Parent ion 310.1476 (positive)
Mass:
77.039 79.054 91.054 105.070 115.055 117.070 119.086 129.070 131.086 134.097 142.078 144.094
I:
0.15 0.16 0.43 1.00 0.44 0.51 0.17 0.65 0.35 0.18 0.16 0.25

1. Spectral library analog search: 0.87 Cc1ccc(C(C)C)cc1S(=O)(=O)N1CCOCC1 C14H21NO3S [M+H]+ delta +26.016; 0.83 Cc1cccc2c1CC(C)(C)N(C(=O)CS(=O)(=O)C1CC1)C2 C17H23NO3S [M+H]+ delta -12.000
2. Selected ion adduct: [M+H]+
3. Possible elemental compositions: C16H23NO3S (+1.5 ppm), C10H24N5O2PS (+4.8 ppm), C13H22ClF2N3O (-5.2 ppm), C14H22F3NOS (+9.4 ppm), C13H27NO3S2 (-9.4 ppm); 26 CHNOPSFCl formulas within 10 ppm
4. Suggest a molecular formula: C16H23NO3S
5. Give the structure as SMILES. Cc1ccccc1C1CC(C)N(C(=O)CCS(C)(=O)=O)C1
6. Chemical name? 3-methanesulfonyl-1-[2-methyl-4-(2-methylphenyl)pyrrolidin-1-yl]propan-1-one
7. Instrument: Bruker timsTOF Pro 2
8. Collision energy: 60 eV
9. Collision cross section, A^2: 176.4
